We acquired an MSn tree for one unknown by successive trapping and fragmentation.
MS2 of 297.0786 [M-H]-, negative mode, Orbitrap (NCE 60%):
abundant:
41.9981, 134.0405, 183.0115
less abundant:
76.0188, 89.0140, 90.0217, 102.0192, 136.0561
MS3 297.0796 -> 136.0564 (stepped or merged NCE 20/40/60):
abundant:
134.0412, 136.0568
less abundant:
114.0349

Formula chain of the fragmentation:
C15H10FN4O2- -(C7H3N3O2)-> C8H7FN-
1. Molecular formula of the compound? C15H11FN4O2
2. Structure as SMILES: C1Cc2cc(F)ccc2N1C(=O)c1ccc2n[nH]c(=O)n2c1
3. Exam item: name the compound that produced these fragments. 6-(5-fluoro-2,3-dihydro-1H-indole-1-carbonyl)-2H,3H-[1,2,4]triazolo[4,3-a]pyridin-3-one
